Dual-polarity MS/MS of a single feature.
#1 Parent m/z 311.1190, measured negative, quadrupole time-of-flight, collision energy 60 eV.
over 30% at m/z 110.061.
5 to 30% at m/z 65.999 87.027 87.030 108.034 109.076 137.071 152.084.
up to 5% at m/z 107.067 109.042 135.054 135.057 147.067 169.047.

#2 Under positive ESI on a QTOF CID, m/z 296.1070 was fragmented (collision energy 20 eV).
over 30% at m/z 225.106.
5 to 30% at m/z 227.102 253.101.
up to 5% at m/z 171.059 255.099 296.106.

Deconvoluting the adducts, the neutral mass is 312.1263 from 311.1190 as [M-H]-; 312.1263 from 296.1070 as [M+H-NH3]+.
Question: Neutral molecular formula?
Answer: C13H20N4O3S
Question: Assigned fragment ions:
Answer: from the [M-H]- precursor, 137.071 C7H9N2O-, 110.061 C6H8NO-, 109.076 C6H9N2-, 108.034 C5H4N2O-, 87.027 C4H7S-
Question: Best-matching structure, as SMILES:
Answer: CCCc1cc(O)nc(SC(C(=O)NC(N)=O)C(C)C)n1
